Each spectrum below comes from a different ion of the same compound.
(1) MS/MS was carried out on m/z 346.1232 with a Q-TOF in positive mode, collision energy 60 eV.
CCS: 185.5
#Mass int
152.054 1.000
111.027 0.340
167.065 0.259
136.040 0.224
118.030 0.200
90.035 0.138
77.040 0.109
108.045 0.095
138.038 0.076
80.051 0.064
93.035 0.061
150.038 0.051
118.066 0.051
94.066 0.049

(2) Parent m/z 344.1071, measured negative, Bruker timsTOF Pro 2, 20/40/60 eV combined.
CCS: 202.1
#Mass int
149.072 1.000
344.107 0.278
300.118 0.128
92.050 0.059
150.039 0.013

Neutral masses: 345.1159 from 346.1232 as [M+H]+; 345.1144 from 344.1071 as [M-H]-.
Formula	C17H19N3O3S
Fragments	from the [M-H]- precursor, 300.118 C16H18N3OS-, 149.072 C8H9N2O-, 92.050 C6H6N-
Smiles	Cc1nc2c(s1)C(N(C)C(=O)c1ccc(C(=O)O)c(C)n1)CCC2
Name	2-methyl-6-[methyl(2-methyl-4,5,6,7-tetrahydro-1,3-benzothiazol-7-yl)carbamoyl]pyridine-3-carboxylic acid
